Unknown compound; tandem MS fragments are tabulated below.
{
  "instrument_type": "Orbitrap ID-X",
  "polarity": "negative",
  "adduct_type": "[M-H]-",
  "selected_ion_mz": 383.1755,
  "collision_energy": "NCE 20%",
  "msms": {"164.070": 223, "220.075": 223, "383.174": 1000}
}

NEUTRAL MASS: 384.1838
PRECURSOR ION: C25H23N2O2-
FORMULA: C25H24N2O2
RDBE: 15
SMILES: C(=O)(NCC(c1ccccc1)c1c[nH]c2ccccc12)c1ccc(OCC)cc1
NAME: 4-ethoxy-N-[2-(1H-indol-3-yl)-2-phenylethyl]benzamide
